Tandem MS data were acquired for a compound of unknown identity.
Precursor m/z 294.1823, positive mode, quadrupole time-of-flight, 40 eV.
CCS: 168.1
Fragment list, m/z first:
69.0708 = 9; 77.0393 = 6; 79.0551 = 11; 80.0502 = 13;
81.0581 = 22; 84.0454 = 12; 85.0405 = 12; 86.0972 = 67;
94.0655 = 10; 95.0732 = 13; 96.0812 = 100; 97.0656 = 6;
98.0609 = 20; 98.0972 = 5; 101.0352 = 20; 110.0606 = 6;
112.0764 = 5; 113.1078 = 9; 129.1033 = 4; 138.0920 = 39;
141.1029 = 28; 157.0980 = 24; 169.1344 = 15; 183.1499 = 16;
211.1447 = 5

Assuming [M+H]+, what neutral mass results? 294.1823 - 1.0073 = 293.1750 Da.
Q: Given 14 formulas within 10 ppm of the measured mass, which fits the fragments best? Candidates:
C8H23N9OS +1.4 ppm, 88%
C15H23N3O3 +3.7 ppm, 100%
C9H24N7O2P +7.2 ppm, 99%
C10H21F2N7O -8.7 ppm, 89%
C8H20FN9O2 +9.0 ppm, 92%
Parsimony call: C15H23N3O3 (+3.7 ppm, RDBE 6) beats C9H24N7O2P, which covers the fragments equally but needs more heteroatom kinds.
Subformula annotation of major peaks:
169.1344 C9H17N2O+, loss of C6H7NO2
157.0980 C7H13N2O2+, loss of C8H11NO
141.1029 C7H13N2O+, loss of C8H11NO2
138.0920 C8H12NO+, loss of C7H12N2O2
101.0352 C3H5N2O2+, loss of C12H19NO
98.0609 C5H8NO+, loss of C10H16N2O2
96.0812 C6H10N+, loss of C9H14N2O3
86.0972 C5H12N+, loss of C10H12N2O3; leucine/isoleucine immonium
81.0581 C5H7N+, loss of C10H17N2O3
Fragmentation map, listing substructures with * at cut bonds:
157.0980 *N1C(=O)NC(C(C)CC)C1=O
138.0920 *CC(C)c1c(C)noc1C
101.0352 *C1NC(=O)N(*)C1=O
98.0609 *c1c(C)noc1C
Output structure CCC(C)C1NC(=O)N(CC(C)c2c(C)noc2C)C1=O, formula C15H23N3O3.
